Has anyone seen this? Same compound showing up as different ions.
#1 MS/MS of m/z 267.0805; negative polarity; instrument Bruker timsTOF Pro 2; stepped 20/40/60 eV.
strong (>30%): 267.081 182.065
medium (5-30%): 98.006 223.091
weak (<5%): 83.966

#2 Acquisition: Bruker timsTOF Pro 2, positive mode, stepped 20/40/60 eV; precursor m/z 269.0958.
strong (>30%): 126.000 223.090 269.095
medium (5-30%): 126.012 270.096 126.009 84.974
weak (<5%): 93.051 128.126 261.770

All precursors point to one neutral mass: 268.0878 from 267.0805 as [M-H]-; 268.0885 from 269.0958 as [M+H]+.
Formula: C12H16N2O3S
Fragments: from the [M+H]+ precursor, 223.090 C11H15N2OS+, 126.000 C5H4NOS+
Smiles: Cc1nscc1C(=O)N1CCC(C)(C(=O)O)CC1
